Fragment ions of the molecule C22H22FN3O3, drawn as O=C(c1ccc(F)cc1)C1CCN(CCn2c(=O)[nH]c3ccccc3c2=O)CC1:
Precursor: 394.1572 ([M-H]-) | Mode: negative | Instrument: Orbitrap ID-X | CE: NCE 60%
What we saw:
s, over 30% | 161.0349; 41.9981
m, 5 to 30% | 160.0270; 174.0426; 116.0374; 118.0293; 145.0400; 204.0771; 187.0504
w, up to 5% | 394.1559; 188.0582
